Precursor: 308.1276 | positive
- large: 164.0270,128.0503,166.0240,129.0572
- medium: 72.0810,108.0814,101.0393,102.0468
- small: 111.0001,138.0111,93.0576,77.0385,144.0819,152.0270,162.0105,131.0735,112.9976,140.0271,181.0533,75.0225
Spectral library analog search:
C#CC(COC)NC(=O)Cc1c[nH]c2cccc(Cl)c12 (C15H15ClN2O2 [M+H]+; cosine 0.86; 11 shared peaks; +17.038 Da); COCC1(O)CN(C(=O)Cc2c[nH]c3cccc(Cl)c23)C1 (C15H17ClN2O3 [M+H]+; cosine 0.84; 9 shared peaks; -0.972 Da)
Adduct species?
[M+H]+
Possible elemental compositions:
C14H18ClN5O (+1.1 ppm), C11H19ClFN5O2 (-2.6 ppm), C14H20F3NOS (-4.7 ppm); 41 CHNOPSFCl formulas within 10 ppm
Anyone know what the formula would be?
C14H18ClN5O
Annotate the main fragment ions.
111.0001 C6H4Cl+; 93.0576 C6H7N+; 72.0810 C4H10N+
Canonical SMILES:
n1(-c2ccc(Cl)cc2)cc(CNC(C)(CC)C(N)=O)nn1
So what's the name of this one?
2-({[1-(4-chlorophenyl)-1H-1,2,3-triazol-4-yl]methyl}amino)-2-methylbutanamide
MS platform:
Bruker timsTOF Pro 2
Which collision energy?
40 eV
Collision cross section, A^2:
176.7
